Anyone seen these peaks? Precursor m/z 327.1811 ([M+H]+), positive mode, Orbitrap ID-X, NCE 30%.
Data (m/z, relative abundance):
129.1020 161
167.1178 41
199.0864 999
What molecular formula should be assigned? C18H22N4O2. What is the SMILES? CCc1cc(NC(=O)N2CCCC(C(N)=O)C2)c2ccccc2n1.
